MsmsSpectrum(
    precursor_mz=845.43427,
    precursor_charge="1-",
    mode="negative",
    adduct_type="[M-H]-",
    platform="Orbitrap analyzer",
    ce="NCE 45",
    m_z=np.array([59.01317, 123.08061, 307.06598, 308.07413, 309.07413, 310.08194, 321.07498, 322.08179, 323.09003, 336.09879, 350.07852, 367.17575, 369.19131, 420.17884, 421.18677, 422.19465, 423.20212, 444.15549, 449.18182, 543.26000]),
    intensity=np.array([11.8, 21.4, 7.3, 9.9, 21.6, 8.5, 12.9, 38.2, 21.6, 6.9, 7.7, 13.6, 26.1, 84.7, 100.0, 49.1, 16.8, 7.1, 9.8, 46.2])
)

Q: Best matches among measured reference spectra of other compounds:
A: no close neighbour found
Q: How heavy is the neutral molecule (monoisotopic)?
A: 846.4415
Q: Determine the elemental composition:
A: C46H62N4O11
Q: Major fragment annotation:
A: 59.01317 C2H3O2-
Q: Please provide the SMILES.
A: C1CC2(CCN1CC(C)C)N=C1C(=C3NC(=O)C(C)=CC=CC(C)C(O)C(C)C(O)C(C)C(OC(C)=O)C(C)C(OC)C=COC4(C)Oc5c(C)c(O)c(c1c5C4=O)C3=O)N2
Q: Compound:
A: Rifabutin
